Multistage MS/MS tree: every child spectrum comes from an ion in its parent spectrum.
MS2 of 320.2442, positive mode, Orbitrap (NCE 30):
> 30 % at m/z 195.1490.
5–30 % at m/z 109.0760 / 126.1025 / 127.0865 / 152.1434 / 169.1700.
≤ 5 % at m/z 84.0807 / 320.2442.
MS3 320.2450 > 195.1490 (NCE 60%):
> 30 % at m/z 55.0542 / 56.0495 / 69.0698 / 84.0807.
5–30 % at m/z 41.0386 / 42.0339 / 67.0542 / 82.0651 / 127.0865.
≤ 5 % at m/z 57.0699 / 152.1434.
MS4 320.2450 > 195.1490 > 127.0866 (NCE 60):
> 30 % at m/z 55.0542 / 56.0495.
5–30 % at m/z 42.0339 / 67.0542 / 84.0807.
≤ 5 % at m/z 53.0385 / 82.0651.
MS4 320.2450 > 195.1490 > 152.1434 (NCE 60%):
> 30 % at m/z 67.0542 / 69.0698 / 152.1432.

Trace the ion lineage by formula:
C17H30N5O+ -(C6H11N3)-> C11H19N2O+ -(C5H8)-> C6H11N2O+
C17H30N5O+ -(C6H11N3)-> C11H19N2O+ -(CHNO)-> C10H18N+
adduct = [M+H]+
formula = C17H29N5O
smiles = C1CN(C2CCCC2)CCC1NC(=O)NCc1cc(CC)n[nH]1
